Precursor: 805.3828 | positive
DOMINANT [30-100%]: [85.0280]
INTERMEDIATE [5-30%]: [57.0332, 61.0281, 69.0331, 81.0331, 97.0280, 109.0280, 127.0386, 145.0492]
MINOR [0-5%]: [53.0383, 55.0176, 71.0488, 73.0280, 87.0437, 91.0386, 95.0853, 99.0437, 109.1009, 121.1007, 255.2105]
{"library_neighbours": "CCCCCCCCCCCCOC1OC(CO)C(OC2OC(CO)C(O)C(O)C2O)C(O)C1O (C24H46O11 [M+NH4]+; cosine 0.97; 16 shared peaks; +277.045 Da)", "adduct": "[M+H]+", "formula": "C38H60O18", "class": "Lipids and lipid-like molecules / Prenol lipids", "smiles": "C=C1CC23CCC4C(C)(C(=O)O)CCCC4(C)C2CCC1(OC1OC(CO)C(O)C(OC2OC(CO)C(O)C(O)C2O)C1OC1OC(CO)C(O)C(O)C1O)C3", "name": "Rebaudioside B", "reported_from": "Stevia rebaudiana", "instrument": "Orbitrap ID-X", "collision_energy": "60% (normalized)"}
